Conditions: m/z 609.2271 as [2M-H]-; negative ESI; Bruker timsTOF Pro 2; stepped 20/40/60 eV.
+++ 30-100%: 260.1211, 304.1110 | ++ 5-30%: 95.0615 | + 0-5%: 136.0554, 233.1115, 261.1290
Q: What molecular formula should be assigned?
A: C15H16FN3O3
Q: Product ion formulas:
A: 95.0615 C5H7N2-
Q: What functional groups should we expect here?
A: carboxylic acid; amide; benzene ring; pyrazole; aryl fluoride
Q: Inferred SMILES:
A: CCn1cc(C(=O)NC(C(=O)O)c2ccc(F)c(C)c2)cn1
